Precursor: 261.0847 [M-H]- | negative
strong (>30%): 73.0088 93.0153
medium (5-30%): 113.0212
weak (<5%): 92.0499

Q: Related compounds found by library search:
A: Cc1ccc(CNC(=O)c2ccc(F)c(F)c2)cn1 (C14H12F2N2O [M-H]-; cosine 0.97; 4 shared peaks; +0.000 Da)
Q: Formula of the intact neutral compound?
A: C14H12F2N2O
Q: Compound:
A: 3,5-difluoro-N-[(6-methylpyridin-3-yl)methyl]benzamide
Q: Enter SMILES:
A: Cc1ccc(CNC(=O)c2cc(F)cc(F)c2)cn1
Q: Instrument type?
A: Bruker timsTOF Pro 2
Q: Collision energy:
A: 60 eV
Q: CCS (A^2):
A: 159.7
